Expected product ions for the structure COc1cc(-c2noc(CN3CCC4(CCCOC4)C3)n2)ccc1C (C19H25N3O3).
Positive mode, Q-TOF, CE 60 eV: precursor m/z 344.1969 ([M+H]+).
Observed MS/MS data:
over 30%:
111.0815
5 to 30%:
154.1233, 83.0869, 93.0708, 91.0554, 77.0399
up to 5%:
81.0708, 96.0820
